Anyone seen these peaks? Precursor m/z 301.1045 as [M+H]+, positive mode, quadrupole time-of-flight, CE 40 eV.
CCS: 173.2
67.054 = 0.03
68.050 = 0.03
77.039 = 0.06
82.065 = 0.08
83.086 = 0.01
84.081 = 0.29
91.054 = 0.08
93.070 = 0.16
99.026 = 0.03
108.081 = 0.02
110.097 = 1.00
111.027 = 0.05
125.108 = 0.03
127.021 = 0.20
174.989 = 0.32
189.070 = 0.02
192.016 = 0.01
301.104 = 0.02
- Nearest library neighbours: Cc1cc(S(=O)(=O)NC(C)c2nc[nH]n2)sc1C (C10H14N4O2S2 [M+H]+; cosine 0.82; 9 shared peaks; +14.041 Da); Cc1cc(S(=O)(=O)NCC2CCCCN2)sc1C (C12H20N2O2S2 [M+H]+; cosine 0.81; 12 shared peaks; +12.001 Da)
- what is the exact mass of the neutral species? 300.0966
- Empirical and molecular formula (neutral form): C13H20N2O2S2
- Peak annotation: 174.989 C6H7O2S2+, 110.097 C7H12N+, 93.070 C7H9+, 84.081 C5H10N+, 82.065 C5H8N+
- How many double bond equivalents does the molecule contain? 5
- Canonical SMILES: Cc1cc(S(=O)(=O)NC2CC3CCC(C2)N3)sc1C
- Which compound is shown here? N-{8-azabicyclo[3.2.1]octan-3-yl}-4,5-dimethylthiophene-2-sulfonamide
